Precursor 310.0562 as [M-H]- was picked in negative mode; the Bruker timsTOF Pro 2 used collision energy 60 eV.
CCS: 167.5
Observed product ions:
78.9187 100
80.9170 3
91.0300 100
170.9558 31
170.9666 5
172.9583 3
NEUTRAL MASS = 311.0633
FRAGMENTS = 170.9558 C5H4BrN2-; 91.0300 C5H3N2-; 78.9187 Br-
FORMULA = C13H18BrN3O
RDBE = 6
GROUPS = urea, pyridine, aryl bromide
SMILES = CC1(C)CCCC1NC(=O)Nc1ccncc1Br
